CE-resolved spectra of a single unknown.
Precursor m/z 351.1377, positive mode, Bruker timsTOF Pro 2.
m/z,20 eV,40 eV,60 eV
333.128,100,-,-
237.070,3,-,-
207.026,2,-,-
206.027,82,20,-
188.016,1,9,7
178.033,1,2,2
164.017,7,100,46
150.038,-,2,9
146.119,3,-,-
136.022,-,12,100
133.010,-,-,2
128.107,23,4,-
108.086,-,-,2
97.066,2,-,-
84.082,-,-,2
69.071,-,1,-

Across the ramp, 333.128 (C17H21N2O3S+) is the base peak at the low end and 136.022 (C7H6NS+) at the high end.
ADDUCT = [M+H]+
FRAGMENTS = 333.128 C17H21N2O3S+; 206.027 C10H8NO2S+; 164.017 C8H6NOS+; 136.022 C7H6NS+; 128.107 C7H14NO+
FORMULA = C17H22N2O4S
SMILES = CN(CC1(O)CCOCC1)C(=O)CC1Sc2ccccc2NC1=O
